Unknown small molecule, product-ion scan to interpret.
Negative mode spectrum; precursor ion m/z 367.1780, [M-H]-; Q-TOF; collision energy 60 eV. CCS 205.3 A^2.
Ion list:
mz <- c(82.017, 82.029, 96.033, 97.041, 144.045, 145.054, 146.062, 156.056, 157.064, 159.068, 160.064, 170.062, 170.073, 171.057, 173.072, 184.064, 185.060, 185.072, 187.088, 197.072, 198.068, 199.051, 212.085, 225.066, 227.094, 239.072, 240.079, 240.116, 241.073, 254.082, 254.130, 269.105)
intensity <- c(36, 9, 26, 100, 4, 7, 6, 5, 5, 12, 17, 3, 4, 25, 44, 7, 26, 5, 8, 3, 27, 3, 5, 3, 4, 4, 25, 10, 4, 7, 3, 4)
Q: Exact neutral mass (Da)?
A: 368.1848
Q: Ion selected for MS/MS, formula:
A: C20H23N4O3-
Q: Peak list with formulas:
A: 240.079 C13H10N3O2-; 198.068 C11H8N3O-; 185.060 C12H9O2-; 173.072 C10H9N2O-; 171.057 C10H7N2O-; 97.041 C4H5N2O-; 96.033 C4H4N2O-; 82.017 C3H2N2O-
Q: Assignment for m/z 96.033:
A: C4H4N2O-
Q: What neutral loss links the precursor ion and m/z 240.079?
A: C7H13NO
Q: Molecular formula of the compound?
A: C20H24N4O3
Q: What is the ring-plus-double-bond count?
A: 11
Q: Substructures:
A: amide, lactam, aniline nitrogen, benzene ring
Q: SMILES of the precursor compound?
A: Cc1cc(NC(=O)C(C)Nc2ccc3c(c2)CCC(=O)N3CC2CC2)no1
